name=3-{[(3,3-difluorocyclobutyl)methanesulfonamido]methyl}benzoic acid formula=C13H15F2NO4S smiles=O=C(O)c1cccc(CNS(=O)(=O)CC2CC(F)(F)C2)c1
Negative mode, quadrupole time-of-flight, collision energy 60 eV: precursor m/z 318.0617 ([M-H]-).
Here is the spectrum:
**High (over 30%)** 78.974 [HNO2S-]; 144.012
**Mid (5 to 30%)** 63.964 [O2S-]; 164.019 [C5H7FNO2S-]
**Low (up to 5%)** 77.966 [NO2S-]; 80.051; 102.035 [C7H4N-]; 184.024 [C5H8F2NO2S-]
CCS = 165.7
